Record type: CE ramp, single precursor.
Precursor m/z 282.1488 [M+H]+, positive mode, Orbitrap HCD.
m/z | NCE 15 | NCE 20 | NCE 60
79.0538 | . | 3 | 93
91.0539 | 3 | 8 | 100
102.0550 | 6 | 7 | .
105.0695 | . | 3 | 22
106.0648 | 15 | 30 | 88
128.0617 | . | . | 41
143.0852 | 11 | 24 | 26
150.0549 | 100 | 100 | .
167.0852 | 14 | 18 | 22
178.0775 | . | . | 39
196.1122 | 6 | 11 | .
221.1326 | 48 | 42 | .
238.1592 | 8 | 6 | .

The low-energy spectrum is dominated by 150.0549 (C8H8NO2+), the high-energy spectrum by 91.0539 (C7H7+).
1. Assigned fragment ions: 221.1326 C17H17+, 196.1122 C14H14N+, 178.0775 C14H10+, 167.0852 C13H11+, 150.0549 C8H8NO2+, 143.0852 C11H11+, 106.0648 C7H8N+, 91.0539 C7H7+
2. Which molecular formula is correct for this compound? C18H19NO2
3. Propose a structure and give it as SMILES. c1(C2(c3ccccc3)OC(=O)NC2C(C)C)ccccc1
